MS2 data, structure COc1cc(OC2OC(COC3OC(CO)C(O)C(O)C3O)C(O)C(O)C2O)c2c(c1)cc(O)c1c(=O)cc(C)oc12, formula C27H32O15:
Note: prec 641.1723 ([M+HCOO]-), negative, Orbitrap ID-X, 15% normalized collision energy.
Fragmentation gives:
Ion m/z = 271.0604 323.0975 595.1662
I(rel) = 100 8 2
